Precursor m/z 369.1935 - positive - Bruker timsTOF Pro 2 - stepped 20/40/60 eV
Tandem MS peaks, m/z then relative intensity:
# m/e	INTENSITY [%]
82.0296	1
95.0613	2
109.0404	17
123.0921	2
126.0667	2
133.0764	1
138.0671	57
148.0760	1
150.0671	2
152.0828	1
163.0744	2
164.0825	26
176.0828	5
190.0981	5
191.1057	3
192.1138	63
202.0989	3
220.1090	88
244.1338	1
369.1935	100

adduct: [M+H]+
precursor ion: C20H25N4O3+
formula: C20H24N4O3
rdbe: 11
groups: amide, methoxy, aniline nitrogen, benzene ring, piperidine, pyrimidine
smiles: COc1ccnc(N2CCC(C(=O)N3CCOc4cc(C)ccc43)CC2)n1
